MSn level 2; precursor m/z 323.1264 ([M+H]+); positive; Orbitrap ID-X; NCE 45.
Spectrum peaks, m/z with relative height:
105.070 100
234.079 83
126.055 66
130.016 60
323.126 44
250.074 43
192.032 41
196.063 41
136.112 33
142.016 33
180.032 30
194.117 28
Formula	C15H19ClN4O2
Groups	lactam; piperidine; morpholine; pyrrolidine; pyrimidine; aryl chloride
Smiles	CN1CC2(CC3CCC(C2)N3c2ncc(Cl)cn2)OCC1=O
